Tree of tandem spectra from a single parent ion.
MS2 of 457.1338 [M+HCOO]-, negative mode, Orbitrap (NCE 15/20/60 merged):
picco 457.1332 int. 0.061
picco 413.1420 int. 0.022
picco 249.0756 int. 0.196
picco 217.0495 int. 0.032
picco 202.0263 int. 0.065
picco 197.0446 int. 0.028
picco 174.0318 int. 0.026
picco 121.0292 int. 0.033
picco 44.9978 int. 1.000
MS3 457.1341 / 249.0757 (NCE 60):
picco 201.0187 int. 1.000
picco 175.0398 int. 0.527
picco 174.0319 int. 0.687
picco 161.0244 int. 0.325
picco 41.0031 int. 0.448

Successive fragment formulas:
C20H25O12-, minus C7H12O7 gives C13H13O5-
What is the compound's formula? C19H24O10. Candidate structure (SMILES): C(CC(=O)OC)c1cc2ccoc2c(OC)c1OC1OC(CO)C(O)C(O)C1O. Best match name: Cnidioside B methyl ester.
